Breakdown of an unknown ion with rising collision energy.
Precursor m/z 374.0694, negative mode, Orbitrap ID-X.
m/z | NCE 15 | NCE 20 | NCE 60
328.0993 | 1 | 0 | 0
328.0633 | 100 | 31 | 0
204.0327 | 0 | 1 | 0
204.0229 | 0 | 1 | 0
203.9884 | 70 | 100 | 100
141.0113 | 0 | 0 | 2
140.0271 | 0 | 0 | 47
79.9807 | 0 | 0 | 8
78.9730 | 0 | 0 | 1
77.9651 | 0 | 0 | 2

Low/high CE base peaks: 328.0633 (C12H15ClN5O2S-) / 203.9884 (C7H7ClNO2S-).
PRECURSOR_TYPE:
[M+HCOO]-
Label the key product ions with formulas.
328.0633 C12H15ClN5O2S-, 203.9884 C7H7ClNO2S-
What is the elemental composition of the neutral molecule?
C12H16ClN5O2S
Which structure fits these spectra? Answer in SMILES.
Cc1cc(S(=O)(=O)NCc2nc(N(C)C)n[nH]2)ccc1Cl
